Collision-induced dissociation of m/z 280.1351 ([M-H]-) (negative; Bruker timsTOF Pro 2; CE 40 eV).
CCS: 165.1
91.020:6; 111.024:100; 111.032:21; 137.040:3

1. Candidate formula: C15H20FNO3
2. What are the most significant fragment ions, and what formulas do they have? 111.032 C5H5NO2-
3. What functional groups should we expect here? amide, benzene ring, aryl fluoride
4. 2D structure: CC(Oc1cccc(F)c1)C(=O)NC(C)C1CCOC1
